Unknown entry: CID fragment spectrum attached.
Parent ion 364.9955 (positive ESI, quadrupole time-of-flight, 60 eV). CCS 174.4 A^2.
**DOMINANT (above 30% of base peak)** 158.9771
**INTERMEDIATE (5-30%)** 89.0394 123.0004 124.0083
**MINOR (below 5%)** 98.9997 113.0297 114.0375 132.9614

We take [M+H]+, so the intact neutral weighs 364.9955 - 1.0073 = 363.9882 Da.
Note: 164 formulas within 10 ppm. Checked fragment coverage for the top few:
C10H9ClN4O7S +0.5 ppm, 100%
C10H6ClF5N2O5 -0.9 ppm, 100%
C11H8Cl2F2N6S +1.6 ppm, 100%
C13H5ClF4N2O4 +2.3 ppm, 100%
C13H14Cl2N2O2S2 +2.3 ppm, 100%
Equal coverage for C13H14Cl2N2O2S2 and C10H9ClN4O7S in the MS/MS; the formula we report is C13H14Cl2N2O2S2 (+2.3 ppm, RDBE 7).
Fragment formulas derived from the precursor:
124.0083 C5H4N2S+, loss of C8H11Cl2O2S
123.0004 C5H3N2S+, loss of C8H12Cl2O2S
114.0375 C5H8NS+, loss of C8H7Cl2NO2S
89.0394 C7H5+, loss of C6H10Cl2N2O2S2
Verdict: Cc1cnc(CCNS(=O)(=O)Cc2c(Cl)cccc2Cl)s1 (formula C13H14Cl2N2O2S2).
